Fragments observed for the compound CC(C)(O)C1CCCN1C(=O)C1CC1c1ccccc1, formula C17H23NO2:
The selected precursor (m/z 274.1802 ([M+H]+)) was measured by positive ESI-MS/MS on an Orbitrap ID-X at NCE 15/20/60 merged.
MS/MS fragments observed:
m/z | 112.1118 | 115.0540 | 117.0697 | 127.0541 | 145.0646 | 256.1696 | 274.1805
I(rel) | 727 | 147 | 355 | 79 | 466 | 999 | 135
annotation | C7H14N+ | C9H7+ | C9H9+ | C10H7+ | C10H9O+ | C17H22NO+ | C17H24NO2+
